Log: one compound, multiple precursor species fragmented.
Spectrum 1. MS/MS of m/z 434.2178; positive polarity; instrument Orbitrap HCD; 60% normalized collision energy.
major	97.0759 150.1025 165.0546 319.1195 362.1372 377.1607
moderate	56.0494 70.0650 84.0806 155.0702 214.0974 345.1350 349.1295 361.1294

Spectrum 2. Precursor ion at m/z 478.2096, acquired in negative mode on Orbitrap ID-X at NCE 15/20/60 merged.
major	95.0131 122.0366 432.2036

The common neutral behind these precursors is 433.2105 from 434.2178 as [M+H]+, 433.2114 from 478.2096 as [M+HCOO]-.
{"formula": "C24H27N5O3", "fragments": "from the [M+H]+ precursor, 377.1607 C21H21N4O3+; 319.1195 C18H15N4O2+; 165.0546 C9H9O3+; 150.1025 C8H12N3+; 97.0759 C5H9N2+", "smiles": "COc1cc(OC)cc(C(=O)Nc2ccc(-c3ccc(N4CCN(C)CC4)nn3)cc2)c1"}
